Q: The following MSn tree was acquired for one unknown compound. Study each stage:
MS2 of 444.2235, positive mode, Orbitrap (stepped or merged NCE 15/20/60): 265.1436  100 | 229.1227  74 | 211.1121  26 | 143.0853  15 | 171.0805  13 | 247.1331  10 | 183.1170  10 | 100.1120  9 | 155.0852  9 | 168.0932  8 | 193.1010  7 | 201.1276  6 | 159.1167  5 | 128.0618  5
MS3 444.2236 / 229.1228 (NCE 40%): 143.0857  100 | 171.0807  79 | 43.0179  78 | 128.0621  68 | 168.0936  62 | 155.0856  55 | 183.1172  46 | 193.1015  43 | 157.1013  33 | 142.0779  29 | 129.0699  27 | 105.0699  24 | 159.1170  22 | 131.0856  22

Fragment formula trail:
C21H34NO9+, minus C6H17NO7 gives C15H17O2+
ADDUCT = [M+NH4]+
FORMULA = C21H30O9
CLASS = Terpene lactones
SMILES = C=C1C(=O)OC2C1CCC(C)(O)C1CC(OC3OC(CO)C(O)C(O)C3O)C(=C)C21
